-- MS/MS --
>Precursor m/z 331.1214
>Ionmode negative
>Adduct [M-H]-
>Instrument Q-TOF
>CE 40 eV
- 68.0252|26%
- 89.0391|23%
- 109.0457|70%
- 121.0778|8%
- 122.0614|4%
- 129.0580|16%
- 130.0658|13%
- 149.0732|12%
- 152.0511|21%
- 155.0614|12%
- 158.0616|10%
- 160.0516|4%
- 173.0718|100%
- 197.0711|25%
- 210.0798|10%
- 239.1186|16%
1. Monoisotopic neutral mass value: 332.1285
2. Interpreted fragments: 152.0511 C8H7FNO-; 130.0658 C9H8N-; 109.0457 C7H6F-; 89.0391 C7H5-; 68.0252 C2H2N3-
3. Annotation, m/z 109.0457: C7H6F-
4. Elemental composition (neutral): C16H17FN4O3
5. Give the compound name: (3R,4S)-3-(2-fluoro-5-methylbenzamido)-4-(1H-1,2,3-triazol-1-yl)cyclopentane-1-carboxylic acid
6. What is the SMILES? Cc1ccc(F)c(C(=O)NC2CC(C(=O)O)CC2n2ccnn2)c1
